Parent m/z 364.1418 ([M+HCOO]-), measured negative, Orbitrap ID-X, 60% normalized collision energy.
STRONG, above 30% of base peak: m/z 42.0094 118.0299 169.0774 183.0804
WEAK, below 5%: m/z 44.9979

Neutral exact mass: 319.1433. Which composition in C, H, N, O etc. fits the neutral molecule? C18H17N5O. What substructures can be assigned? methoxy; benzene ring; indole. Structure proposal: COc1ccc(-n2nnnc2-c2c[nH]c3c(C)c(C)ccc23)cc1.
